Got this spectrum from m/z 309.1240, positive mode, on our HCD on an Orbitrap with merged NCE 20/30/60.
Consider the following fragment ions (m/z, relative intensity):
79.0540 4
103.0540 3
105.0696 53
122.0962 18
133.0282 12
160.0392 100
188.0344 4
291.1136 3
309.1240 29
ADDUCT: [M+H]+
FRAGMENTS: 160.0392 C9H6NO2+, 122.0962 C8H12N+, 105.0696 C8H9+
FORMULA: C18H16N2O3
GROUPS: amide, imide, benzene ring
SMILES: C(Cc1ccccc1)NC(=O)CN1C(=O)c2ccccc2C1=O
